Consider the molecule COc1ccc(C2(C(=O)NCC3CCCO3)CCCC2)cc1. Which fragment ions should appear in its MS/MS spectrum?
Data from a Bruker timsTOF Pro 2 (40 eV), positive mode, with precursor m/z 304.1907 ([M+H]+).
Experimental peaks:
Peak m/z	Abundance	annotation
121.0653	100	C8H9O+
175.1124	90	C12H15O+
Ion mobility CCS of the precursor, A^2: 174.5
